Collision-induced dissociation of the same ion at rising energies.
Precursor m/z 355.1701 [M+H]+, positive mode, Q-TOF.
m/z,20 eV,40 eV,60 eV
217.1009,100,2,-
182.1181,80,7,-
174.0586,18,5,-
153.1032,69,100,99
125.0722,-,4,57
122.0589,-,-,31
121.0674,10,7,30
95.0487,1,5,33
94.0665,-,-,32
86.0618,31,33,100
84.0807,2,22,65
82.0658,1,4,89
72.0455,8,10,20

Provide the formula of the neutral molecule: C17H26N2O4S
Enter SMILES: CCc1ccc(C2COCCN2C(=O)NCC2(S(C)=O)CCC2)o1
